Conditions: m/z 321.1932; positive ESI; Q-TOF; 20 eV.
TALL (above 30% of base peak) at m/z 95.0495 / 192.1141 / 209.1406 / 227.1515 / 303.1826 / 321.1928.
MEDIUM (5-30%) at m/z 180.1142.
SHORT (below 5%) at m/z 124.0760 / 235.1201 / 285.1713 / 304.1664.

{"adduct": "[M+H]+", "neutral_losses": "H2O (water) to 303.1826", "formula": "C16H24N4O3", "rdbe": "7", "smiles": "Cn1nc(C2CC(O)C(CNC(=O)C=C3CCC3)C2)n(C)c1=O"}
